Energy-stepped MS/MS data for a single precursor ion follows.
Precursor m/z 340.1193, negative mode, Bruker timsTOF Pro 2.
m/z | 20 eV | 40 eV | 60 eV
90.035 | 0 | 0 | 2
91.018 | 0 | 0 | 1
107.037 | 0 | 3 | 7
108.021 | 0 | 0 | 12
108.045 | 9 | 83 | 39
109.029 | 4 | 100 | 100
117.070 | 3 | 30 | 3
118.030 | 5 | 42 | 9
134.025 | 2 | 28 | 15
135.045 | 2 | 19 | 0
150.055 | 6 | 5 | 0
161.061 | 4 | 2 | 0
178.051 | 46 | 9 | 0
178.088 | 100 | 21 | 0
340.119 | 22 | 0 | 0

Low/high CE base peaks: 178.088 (C10H12NO2-) / 109.029 (C6H5O2-).
{"adduct": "[M-H]-", "fragments": "178.088 C10H12NO2-, 178.051 C9H8NO3-, 135.045 C8H7O2-, 134.025 C7H4NO2-, 118.030 C7H4NO-, 117.070 C9H9-, 109.029 C6H5O2-, 108.021 C6H4O2-", "formula": "C19H19NO5", "name": "3-[(2,3-dihydro-1,4-benzodioxin-2-yl)formamido]-3-(3-methylphenyl)propanoic acid", "smiles": "Cc1cccc(C(CC(=O)O)NC(=O)C2COc3ccccc3O2)c1"}
